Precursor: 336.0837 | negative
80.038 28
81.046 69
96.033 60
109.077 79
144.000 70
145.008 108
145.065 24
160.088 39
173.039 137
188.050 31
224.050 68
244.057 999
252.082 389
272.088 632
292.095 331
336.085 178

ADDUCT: [M-H]-
NEUTRAL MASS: 337.0908
FORMULA: C12H17F2N3O4S
PRECURSOR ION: C12H16F2N3O4S-
FRAGMENTS: 292.095 C11H16F2N3O2S-, 272.088 C11H15FN3O2S-, 173.039 C6H9N2O2S-
SMILES: CCn1cc(S(=O)(=O)N2CCC(F)(F)C(C(=O)O)C2)nc1C
INSTRUMENT: Bruker timsTOF Pro 2
COLLISION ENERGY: stepped 20/40/60 eV
CCS: 165.0
